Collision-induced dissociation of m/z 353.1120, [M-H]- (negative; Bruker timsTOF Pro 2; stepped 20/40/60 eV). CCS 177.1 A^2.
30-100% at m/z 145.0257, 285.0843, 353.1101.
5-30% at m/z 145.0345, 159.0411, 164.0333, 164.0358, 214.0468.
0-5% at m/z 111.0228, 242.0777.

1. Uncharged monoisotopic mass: 354.1191
2. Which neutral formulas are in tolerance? C17H17F3N2O3 (+0.4 ppm), C13H19N6O4P (-3.6 ppm), C13H24Cl2N4O3 (-9.2 ppm); 91 CHNOPSFCl formulas within 10 ppm
3. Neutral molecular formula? C17H17F3N2O3
4. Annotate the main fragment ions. 164.0358 C8H6NO3-, 159.0411 C8H6F3-, 145.0257 C7H4F3-
5. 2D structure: CC(NC(=O)c1ccco1)C(=O)N(C)Cc1ccc(C(F)(F)F)cc1
